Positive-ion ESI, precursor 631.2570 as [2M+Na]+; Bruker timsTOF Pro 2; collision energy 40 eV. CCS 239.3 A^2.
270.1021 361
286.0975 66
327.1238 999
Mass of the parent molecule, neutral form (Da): 304.1336
Empirical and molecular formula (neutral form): C15H17FN4O2
